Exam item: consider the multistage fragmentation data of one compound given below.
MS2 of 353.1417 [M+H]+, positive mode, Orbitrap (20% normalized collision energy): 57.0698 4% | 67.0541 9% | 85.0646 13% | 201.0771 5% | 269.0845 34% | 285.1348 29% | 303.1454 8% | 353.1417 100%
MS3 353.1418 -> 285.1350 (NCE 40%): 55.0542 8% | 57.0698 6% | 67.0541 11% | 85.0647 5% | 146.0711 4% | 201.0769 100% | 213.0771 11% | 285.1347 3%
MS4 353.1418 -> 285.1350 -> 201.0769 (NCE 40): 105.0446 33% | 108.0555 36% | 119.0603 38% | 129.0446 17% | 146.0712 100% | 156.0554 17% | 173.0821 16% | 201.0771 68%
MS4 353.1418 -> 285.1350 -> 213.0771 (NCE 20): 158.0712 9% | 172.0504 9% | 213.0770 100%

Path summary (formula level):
C16H19F2N4O3+ -(CH2F2O)-> C15H17N4O2+ -(C5H8O)-> C10H9N4O+
C16H19F2N4O3+ -(CH2F2O)-> C15H17N4O2+ -(C4H8O)-> C11H9N4O+
FORMULA: C16H18F2N4O3
SMILES: c1cc(NC(=O)c2cnn(C3CCOCC3)c2C)cnc1OC(F)F
NAME: N-[6-(difluoromethoxy)pyridin-3-yl]-5-methyl-1-(oxan-4-yl)-1H-pyrazole-4-carboxamide
